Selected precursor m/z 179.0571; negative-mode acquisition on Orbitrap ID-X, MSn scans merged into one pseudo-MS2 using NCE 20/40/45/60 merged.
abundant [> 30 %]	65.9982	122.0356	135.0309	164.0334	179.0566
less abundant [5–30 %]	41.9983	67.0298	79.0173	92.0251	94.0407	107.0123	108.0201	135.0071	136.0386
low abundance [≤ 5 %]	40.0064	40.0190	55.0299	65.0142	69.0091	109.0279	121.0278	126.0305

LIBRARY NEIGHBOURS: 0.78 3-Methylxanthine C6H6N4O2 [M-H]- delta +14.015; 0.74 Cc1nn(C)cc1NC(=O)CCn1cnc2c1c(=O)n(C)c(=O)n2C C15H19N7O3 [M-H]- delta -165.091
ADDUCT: [M-H]-
FORMULA: C7H8N4O2
PRECURSOR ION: C7H7N4O2-
DIAGNOSTIC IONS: 41.9983 = cyanate
CLASS: Imidazopyrimidines / Purines and purine derivatives
NP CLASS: Alkaloids; Pseudoalkaloids; Purine alkaloids
NAME: theophylline
SMILES: Cn1c(=O)c2[nH]cnc2n(C)c1=O
